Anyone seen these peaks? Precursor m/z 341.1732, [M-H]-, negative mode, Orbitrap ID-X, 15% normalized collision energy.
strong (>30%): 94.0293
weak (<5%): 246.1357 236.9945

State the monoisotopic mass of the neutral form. 342.1804
Give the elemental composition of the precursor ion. C17H21N6O2-
For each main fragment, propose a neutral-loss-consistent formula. 246.1357 C12H16N5O-, 94.0293 C5H4NO-
What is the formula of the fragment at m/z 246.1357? C12H16N5O-
Assign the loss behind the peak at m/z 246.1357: C5H5NO
Which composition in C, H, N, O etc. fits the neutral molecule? C17H22N6O2
How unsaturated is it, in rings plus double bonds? 10
Does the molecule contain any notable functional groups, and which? urea; pyridine; pyrrolidine
Elucidated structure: Cc1nc2n(n1)CC(NC(=O)N1CCC(Oc3ccncc3)C1)CC2
